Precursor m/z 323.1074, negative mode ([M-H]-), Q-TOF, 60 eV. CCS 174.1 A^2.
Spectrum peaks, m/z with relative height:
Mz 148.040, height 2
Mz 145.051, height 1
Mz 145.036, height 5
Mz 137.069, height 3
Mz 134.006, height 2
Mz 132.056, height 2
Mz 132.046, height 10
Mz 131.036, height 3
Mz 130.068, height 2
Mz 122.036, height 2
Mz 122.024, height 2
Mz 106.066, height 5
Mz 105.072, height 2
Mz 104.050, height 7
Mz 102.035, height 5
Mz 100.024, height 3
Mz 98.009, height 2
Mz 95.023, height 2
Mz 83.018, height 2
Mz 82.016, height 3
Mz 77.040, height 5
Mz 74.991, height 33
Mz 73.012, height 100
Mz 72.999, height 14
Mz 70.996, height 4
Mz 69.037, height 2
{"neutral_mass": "324.1144", "precursor_ion": "C15H19N2O4S-", "formula": "C15H20N2O4S", "rdbe": "7", "smiles": "CC1CN(C(=O)NCc2cccc(C(=O)O)c2)CCS(=O)C1"}
